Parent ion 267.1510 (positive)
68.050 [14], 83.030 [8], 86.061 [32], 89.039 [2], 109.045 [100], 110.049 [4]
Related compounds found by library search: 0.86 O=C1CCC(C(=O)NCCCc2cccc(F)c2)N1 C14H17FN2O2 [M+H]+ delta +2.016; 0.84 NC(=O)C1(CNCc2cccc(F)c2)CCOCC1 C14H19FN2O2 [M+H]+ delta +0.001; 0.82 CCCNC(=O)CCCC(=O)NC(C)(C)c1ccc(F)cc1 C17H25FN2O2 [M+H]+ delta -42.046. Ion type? [M+H]+. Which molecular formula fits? C14H19FN2O2. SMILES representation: CC(Cc1ccccc1F)NC(=O)C1CC(O)CN1. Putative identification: N-[1-(2-fluorophenyl)propan-2-yl]-4-hydroxypyrrolidine-2-carboxamide. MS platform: Bruker timsTOF Pro 2. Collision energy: 60 eV. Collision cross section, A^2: 159.3.
